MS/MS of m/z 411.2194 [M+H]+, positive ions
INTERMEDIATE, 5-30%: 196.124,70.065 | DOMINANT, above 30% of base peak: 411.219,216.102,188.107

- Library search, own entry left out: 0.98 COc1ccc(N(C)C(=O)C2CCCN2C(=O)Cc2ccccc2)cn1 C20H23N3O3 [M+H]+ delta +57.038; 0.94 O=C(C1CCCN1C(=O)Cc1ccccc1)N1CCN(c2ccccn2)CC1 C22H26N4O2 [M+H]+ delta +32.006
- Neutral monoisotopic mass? 410.2118
- Possible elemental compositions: C23H27FN4O2 (+0.8 ppm), C10H26F4N10O3 (-1.0 ppm), C15H34N6O3S2 (-3.1 ppm), C22H31FO6 (+4.0 ppm), C15H26N10O4 (-4.2 ppm); 44 CHNOPSFCl formulas within 5 ppm
- So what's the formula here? C23H27FN4O2
- Determine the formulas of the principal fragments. 216.102 C13H14NO2+; 196.124 C10H15FN3+; 188.107 C12H14NO+; 70.065 C4H8N+
- Annotated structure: O=C(C1CCCN1C(=O)Cc1ccccc1)N1CCCN(c2ncccc2F)CC1
- Which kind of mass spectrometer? Orbitrap ID-X
- Which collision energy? 20% (normalized)
